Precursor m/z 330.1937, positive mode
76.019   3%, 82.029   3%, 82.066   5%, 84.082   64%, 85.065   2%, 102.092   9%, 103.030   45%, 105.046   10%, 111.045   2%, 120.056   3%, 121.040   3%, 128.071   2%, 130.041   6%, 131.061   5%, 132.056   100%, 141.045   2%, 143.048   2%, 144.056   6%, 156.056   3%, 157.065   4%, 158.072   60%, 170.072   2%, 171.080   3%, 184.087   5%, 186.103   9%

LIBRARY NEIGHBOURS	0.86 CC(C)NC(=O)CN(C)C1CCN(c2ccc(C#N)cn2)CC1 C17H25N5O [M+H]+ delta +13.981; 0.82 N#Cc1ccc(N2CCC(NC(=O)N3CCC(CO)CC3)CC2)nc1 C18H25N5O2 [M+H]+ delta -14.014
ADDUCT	[M+H]+
NEUTRAL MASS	329.1852
CANDIDATE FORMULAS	C12H26F3N5S (+1.0 ppm), C16H28ClN3O2 (-1.8 ppm), C17H23N5O2 (+3.8 ppm), C12H24ClN9 (+6.4 ppm), C10H28FN7S2 (+9.9 ppm); 25 CHNOPSFCl formulas within 10 ppm
FORMULA	C17H23N5O2
SMILES	C1(O)CCCN(C(=O)NC2CCN(c3ccc(C#N)cn3)CC2)C1
INSTRUMENT	Bruker timsTOF Pro 2
COLLISION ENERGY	60 eV
CCS	182.4
